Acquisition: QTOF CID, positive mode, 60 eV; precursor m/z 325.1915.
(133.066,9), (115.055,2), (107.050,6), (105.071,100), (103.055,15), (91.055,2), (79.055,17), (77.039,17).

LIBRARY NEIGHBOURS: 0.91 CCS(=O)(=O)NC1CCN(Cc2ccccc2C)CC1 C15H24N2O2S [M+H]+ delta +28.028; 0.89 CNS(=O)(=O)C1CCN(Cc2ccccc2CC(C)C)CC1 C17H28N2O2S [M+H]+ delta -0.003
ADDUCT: [M+H]+
FORMULA: C20H24N2O2
NAME: 3-[(2,3-dihydro-1-benzofuran-3-yl)methyl]-1-[1-(2-methylphenyl)propan-2-yl]urea
SMILES: Cc1ccccc1CC(C)NC(=O)NCC1COc2ccccc21
